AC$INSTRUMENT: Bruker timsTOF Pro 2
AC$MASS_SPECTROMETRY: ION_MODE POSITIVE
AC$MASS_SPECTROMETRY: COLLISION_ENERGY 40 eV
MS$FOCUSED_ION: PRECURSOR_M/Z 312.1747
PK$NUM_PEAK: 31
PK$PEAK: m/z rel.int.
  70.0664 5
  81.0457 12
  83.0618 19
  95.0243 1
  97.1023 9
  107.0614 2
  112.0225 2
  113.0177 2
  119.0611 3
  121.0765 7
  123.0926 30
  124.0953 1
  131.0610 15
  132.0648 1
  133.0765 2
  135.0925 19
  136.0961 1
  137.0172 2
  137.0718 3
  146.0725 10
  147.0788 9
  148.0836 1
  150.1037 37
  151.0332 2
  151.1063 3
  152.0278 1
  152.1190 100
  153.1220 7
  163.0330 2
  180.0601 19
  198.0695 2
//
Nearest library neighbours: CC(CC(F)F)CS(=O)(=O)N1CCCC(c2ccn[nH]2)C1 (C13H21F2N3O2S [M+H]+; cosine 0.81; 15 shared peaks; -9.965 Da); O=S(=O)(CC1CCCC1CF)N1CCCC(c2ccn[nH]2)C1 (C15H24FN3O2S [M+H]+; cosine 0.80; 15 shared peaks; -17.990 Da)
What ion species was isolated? [M+H]+
Neutral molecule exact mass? 311.1667
Which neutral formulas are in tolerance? C15H25N3O2S (+2.2 ppm), C14H30ClNO2S (-3.7 ppm), C8H22FN9OS (+7.1 ppm), C12H29N3O2S2 (-8.7 ppm); 24 CHNOPSFCl formulas within 10 ppm
Write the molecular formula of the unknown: C15H25N3O2S
Deduced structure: CC1CC(C)(CS(=O)(=O)N2CCCC(c3ccn[nH]3)C2)C1
